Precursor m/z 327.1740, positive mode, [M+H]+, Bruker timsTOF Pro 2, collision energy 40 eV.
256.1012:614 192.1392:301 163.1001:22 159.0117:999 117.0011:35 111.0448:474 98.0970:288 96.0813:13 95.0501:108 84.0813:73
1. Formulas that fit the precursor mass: C16H26N2O3S (+0.9 ppm), C15H29Cl2FN2 (-7.5 ppm), C13H28Cl2N4O (+8.3 ppm); 37 CHNOPSFCl formulas within 10 ppm
2. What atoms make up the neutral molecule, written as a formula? C16H26N2O3S
3. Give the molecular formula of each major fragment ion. 256.1012 C12H18NO3S+, 159.0117 C6H7O3S+, 98.0970 C6H12N+
4. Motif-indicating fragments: 84.0813 = tetrahydropyridinium (piperidine type)
5. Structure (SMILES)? Cc1cc(S(=O)(=O)N2CCC(CN3CCCC3)CC2)c(C)o1
